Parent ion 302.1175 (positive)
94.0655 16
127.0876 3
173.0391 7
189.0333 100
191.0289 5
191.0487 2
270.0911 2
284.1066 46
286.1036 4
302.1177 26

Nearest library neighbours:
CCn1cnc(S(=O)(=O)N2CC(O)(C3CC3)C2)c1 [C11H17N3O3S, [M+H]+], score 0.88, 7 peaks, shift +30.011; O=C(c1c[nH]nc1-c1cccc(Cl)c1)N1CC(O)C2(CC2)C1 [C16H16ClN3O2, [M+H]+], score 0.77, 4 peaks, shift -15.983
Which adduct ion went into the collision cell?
[M+H]+
State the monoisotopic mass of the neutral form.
301.1096
Formulas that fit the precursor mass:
C12H16F5NO2 (+0.3 ppm), C12H19N3O4S (+2.0 ppm), C11H21ClFNO5 (+3.3 ppm), C8H12F5N7 (+9.3 ppm), C12H16FN3O5 (+9.4 ppm); 42 CHNOPSFCl formulas within 10 ppm
Chemical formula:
C12H19N3O4S
What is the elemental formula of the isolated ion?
C12H20N3O4S+
2D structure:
COCCn1cc(S(=O)(=O)N2CC(O)C3(CC3)C2)cn1
Instrument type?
Bruker timsTOF Pro 2
Collision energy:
20 eV
Collision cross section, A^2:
169.7
